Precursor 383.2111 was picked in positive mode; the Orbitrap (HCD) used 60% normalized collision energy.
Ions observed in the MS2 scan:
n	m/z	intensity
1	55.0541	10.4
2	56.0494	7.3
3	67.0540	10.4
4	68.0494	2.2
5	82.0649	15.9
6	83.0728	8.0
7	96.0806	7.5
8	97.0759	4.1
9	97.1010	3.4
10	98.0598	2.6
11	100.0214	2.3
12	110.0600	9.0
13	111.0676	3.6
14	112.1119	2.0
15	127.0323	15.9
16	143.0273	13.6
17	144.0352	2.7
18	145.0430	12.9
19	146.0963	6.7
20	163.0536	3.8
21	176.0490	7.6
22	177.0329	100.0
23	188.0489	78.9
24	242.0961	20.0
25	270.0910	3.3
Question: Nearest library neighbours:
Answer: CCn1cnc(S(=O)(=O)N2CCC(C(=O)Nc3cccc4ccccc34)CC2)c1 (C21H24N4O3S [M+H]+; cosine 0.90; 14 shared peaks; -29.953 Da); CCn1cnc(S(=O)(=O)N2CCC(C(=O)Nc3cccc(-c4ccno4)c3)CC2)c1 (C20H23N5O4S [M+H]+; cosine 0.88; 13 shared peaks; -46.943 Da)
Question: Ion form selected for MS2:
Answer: [M+H]+
Question: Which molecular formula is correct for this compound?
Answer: C18H30N4O3S
Question: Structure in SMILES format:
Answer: CCn1cnc(S(=O)(=O)N2CCC(C(=O)NC3CCCCCC3)CC2)c1
